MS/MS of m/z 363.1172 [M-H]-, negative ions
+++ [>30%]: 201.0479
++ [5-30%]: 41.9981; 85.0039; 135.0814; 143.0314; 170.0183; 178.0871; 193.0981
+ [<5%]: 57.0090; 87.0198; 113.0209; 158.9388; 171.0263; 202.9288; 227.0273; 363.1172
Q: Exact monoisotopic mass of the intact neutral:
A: 364.1235
Q: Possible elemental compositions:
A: C20H22ClFO3 (+0.9 ppm), C10H20ClF3N6O3 (+2.0 ppm), C18H18F2N2O4 (+2.8 ppm); 55 CHNOPSFCl formulas within 5 ppm
Q: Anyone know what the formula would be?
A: C18H18F2N2O4
Q: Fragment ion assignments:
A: 201.0479 C8H7F2N2O2-, 193.0981 C10H13N2O2-, 178.0871 C10H12NO2-
Q: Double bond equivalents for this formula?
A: 10
Q: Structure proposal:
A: CCc1c(C(=O)NNC(=O)C(O)c2cc(F)cc(F)c2)ccc(O)c1C
Q: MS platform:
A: Orbitrap ID-X
Q: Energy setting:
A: 30% (normalized)
